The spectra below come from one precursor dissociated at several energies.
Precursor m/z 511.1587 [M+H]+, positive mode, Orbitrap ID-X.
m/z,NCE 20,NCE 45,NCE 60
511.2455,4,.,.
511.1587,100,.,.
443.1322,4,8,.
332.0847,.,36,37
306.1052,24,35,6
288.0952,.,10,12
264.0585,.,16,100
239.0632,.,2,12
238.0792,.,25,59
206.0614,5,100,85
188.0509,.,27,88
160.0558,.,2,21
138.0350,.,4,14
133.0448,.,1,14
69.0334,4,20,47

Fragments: 306.1052 C15H14F2N3O2+, 206.0614 C11H9FNO2+, 188.0509 C11H7FNO+, 160.0558 C10H7FN+, 138.0350 C7H5FNO+, 69.0334 C4H5O+
Formula: C26H21F3N4O4
Name: Altiratinib
Smiles: O=C(Nc1cc(Oc2cc(F)c(NC(=O)C3(C(=O)Nc4ccc(F)cc4)CC3)cc2F)ccn1)C1CC1
